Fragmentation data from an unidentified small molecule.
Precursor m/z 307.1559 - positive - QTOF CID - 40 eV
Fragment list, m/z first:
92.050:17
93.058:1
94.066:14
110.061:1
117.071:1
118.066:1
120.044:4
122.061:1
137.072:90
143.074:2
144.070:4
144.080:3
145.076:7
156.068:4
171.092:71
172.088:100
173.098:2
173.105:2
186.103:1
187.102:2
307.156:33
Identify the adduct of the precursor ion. [M+H]+. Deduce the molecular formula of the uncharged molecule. C18H18N4O. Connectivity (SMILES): Cc1ccc(C(=O)NC(C)c2ccc(-n3ccnc3)cc2)cn1.
